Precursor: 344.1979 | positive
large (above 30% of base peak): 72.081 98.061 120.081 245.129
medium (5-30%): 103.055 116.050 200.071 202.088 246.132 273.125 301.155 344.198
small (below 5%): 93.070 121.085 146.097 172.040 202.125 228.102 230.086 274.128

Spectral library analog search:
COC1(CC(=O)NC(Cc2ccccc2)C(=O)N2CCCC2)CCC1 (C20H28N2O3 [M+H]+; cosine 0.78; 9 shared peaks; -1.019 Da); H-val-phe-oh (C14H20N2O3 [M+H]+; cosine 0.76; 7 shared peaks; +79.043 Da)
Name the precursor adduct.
[M+H]+
What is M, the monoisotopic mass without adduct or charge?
343.1896
Neutral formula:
C19H25N3O3
Are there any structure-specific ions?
120.081 = phenylalanine immonium
What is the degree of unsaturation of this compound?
9
Give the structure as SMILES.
CN1CC(C(=O)NC(Cc2ccccc2)C(=O)N2CCCC2)CC1=O
MS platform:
Bruker timsTOF Pro 2
CE:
stepped 20/40/60 eV
Collision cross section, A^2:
181.8
